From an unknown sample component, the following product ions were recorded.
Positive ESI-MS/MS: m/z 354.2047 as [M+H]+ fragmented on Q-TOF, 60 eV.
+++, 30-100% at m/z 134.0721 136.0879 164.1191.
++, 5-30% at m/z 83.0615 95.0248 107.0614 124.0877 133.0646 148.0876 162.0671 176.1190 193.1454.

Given [M+H]+, one obtains M = 354.2047 - 1.0073 = 353.1974 Da.
Searched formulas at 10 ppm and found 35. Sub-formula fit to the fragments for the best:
C15H24FN7O2 -0.4 ppm, 100%
C16H28N5O2P -1.8 ppm, 100%
C17H28ClN5O -2.3 ppm, 100%
C18H23N7O +2.9 ppm, 100%
C17H27N3O5 +6.7 ppm, 100%
In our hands C18H23N7O and C17H27N3O5 covered the product ions equally; we went with C18H23N7O (+2.9 ppm, RDBE 11).
Fragment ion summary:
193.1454 C10H17N4+, loss of C8H7N3O
176.1190 C10H14N3+, loss of C8H10N4O
164.1191 C9H14N3+, loss of C9H10N4O
136.0879 C7H10N3+, loss of C11H14N4O
134.0721 C7H8N3+, loss of C11H16N4O
Fragment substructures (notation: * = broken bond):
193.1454 *N1CCCC(c2nnc3n2CCC3)C1
176.1190 *CCCC(C*)c1nnc2n1CCC2
136.0879 *c1cnc(C2CC2)nc1N
134.0721 *c1cnc(C2CC2)nc1N
Result: 2-cyclopropyl-5-(3-{5H,6H,7H-pyrrolo[2,1-c][1,2,4]triazol-3-yl}piperidine-1-carbonyl)pyrimidin-4-amine | C18H23N7O | Nc1nc(C2CC2)ncc1C(=O)N1CCCC(c2nnc3n2CCC3)C1
